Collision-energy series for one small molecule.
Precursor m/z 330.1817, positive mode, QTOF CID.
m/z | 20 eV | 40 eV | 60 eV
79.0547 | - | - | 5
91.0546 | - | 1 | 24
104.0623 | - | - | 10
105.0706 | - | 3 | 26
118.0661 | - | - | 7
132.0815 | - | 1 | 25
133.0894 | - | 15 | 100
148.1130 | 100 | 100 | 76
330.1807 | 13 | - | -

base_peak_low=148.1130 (C10H14N+); base_peak_high=133.0894 (C9H11N+)
ADDUCT: [M+H]+
FRAGMENTS: 148.1130 C10H14N+; 133.0894 C9H11N+; 132.0815 C9H10N+; 105.0706 C8H9+; 91.0546 C7H7+
FORMULA: C18H23N3O3
SMILES: CN(C)C(Cc1ccccc1)C(=O)N1CC(c2cc(CO)on2)C1
NAME: 2-(dimethylamino)-1-{3-[5-(hydroxymethyl)-1,2-oxazol-3-yl]azetidin-1-yl}-3-phenylpropan-1-one
